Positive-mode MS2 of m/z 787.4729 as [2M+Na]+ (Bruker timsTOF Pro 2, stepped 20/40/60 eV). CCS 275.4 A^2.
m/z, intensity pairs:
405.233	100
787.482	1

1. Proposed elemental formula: C21H32F2N2O2
2. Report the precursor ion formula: C42H64F4N4NaO4+
